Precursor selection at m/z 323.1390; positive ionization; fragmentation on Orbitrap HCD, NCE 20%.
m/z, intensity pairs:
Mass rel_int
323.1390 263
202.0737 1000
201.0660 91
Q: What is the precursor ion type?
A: [M+H]+
Q: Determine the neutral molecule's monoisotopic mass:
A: 322.1317
Q: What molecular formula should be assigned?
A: C19H18N2O3
Q: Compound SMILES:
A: Cc1ccc(C)c(OCc2ccc(C(=O)Nc3ccncc3)o2)c1
